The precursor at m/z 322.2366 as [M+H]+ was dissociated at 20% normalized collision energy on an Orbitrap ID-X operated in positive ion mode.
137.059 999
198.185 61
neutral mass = 321.2304
formula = C19H31NO3
class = Benzenoids > Phenols
smiles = COc1cc(CNC(=O)CCCCCCCC(C)C)ccc1O
name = homodihydrocapsaicin
